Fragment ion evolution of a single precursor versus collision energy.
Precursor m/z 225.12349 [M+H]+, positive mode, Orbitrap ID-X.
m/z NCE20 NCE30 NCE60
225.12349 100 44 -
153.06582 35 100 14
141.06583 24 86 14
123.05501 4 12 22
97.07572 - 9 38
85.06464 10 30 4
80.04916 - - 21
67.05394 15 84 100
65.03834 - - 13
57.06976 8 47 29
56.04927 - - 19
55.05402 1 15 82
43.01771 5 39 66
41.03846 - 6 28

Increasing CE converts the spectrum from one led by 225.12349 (C11H17N2O3+) to one led by 67.05394 (C5H7+).
- MolecularFormula: C11H16N2O3
- Report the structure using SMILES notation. Cc1nn(C2CCOCC2)c(C)c1C(=O)O
